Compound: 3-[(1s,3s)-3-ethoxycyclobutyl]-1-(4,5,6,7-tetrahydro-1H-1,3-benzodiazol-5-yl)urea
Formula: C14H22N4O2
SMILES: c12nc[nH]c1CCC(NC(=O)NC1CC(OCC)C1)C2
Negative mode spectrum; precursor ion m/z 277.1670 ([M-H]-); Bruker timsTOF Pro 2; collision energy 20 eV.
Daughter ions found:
[
111.056   21 [C5H7N2O-]
119.062   303 [C7H7N2-]
136.088   72 [C7H10N3-]
157.098   127 [C7H13N2O2-]
162.068   528 [C8H8N3O-]
231.125   54 [C12H15N4O-]
277.167   999 [C14H21N4O2-]
]
CCS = 182.0
